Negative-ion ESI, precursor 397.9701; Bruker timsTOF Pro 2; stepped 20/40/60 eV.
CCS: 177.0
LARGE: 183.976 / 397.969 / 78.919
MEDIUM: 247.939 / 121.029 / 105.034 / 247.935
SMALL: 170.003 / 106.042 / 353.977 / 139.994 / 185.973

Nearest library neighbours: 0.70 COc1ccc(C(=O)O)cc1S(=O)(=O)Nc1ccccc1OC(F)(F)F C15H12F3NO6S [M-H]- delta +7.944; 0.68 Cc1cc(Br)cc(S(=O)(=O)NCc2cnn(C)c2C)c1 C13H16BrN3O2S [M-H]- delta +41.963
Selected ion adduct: [M-H]-
What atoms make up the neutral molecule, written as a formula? C15H14BrNO5S
Are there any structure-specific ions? 78.919 = bromide
Name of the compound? 3-[(2-bromo-4-methylphenyl)sulfamoyl]-4-methoxybenzoic acid
Proposed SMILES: Brc1cc(C)ccc1NS(=O)(=O)c1cc(C(=O)O)ccc1OC
